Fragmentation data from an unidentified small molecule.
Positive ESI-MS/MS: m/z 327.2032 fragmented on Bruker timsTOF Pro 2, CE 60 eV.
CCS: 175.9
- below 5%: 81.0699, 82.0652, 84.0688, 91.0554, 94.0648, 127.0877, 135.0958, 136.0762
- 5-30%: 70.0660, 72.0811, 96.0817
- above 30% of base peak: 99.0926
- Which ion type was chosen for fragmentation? [M+H]+
- Which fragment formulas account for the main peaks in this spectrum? 99.0926 C5H11N2+; 96.0817 C6H10N+; 84.0688 C4H8N2+; 72.0811 C4H10N+; 70.0660 C4H8N+
- What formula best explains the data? C15H26N4O4
- Rings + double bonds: 5
- Substructure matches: amide; lactam; alcohol; tertiary amine; piperidine; piperazine
- Library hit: 2-{3-hydroxy-1-[2-(4-methyl-3-oxopiperazin-1-yl)acetyl]piperidin-3-yl}-N-methylacetamide
- What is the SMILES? C(=O)(CC1(O)CCCN(C(=O)CN2CCN(C)C(=O)C2)C1)NC
